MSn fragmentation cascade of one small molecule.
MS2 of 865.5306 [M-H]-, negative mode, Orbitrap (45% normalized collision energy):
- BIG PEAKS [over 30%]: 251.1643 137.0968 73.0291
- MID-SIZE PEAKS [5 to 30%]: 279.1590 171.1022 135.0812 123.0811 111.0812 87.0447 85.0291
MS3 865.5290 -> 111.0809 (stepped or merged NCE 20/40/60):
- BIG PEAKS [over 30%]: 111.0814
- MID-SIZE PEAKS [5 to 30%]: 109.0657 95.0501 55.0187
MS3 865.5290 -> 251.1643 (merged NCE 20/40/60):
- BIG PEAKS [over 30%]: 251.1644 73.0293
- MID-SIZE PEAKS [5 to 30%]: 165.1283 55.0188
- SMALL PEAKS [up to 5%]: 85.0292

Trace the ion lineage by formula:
C47H77O14- -(C40H66O13)-> C7H11O-
C47H77O14- -(C32H54O11)-> C15H23O3-
Question: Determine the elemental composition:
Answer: C47H78O14
Question: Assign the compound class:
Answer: Lipids and lipid-like molecules > Fatty Acyls > Fatty acids and conjugates
Question: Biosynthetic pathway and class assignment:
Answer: Polyketides / Polyethers / Polyether ionophores
Question: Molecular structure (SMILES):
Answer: COC1CCC(OC2CC(C3(C)CCC4(CC(O)C(C)C(C(C)C=C(C)C(=O)C(C)CC(C)C(=O)O)O4)O3)OC3(OC(C4OC(O)(CO)C(C)CC4C)CC3C)C2C)OC1C
Question: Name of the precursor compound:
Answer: Dianemycin
